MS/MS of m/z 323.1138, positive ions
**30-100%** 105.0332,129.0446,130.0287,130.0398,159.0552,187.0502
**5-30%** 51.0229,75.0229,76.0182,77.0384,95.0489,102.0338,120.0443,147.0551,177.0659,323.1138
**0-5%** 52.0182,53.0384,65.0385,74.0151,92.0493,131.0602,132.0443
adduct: [M+H]+
formula: C17H14N4O3
precursor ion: C17H15N4O3+
fragments: 187.0502 C10H7N2O2+; 159.0552 C9H7N2O+; 129.0446 C8H5N2+
groups: amide; benzene ring; pyrimidine
smiles: O=C(Cn1cnc2ccccc2c1=O)NNC(=O)c1ccccc1
instrument: Orbitrap ID-X, MSn scans merged into one pseudo-MS2
collision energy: stepped or merged NCE 15/20/30/40/60
